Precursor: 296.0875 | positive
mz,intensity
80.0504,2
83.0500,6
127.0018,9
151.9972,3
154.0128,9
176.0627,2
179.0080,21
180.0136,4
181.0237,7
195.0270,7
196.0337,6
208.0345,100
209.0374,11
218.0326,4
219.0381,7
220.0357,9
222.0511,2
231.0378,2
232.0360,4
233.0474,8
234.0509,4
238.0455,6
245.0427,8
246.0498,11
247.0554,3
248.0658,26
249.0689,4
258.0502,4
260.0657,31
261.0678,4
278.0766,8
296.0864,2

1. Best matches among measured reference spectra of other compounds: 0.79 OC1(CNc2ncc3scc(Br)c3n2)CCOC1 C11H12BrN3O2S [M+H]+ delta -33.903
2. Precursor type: [M+H]+
3. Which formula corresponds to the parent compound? C13H14FN3O2S
4. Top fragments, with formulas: 278.0766 C13H13FN3OS+; 260.0657 C13H11FN3S+; 248.0658 C12H11FN3S+; 246.0498 C12H9FN3S+; 245.0427 C12H8FN3S+; 220.0357 C10H7FN3S+; 208.0345 C9H7FN3S+; 179.0080 C8H4FN2S+
5. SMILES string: OCC1CN(c2ncc(F)c(-c3ccsc3)n2)CC1O
6. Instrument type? Bruker timsTOF Pro 2
7. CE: 40 eV
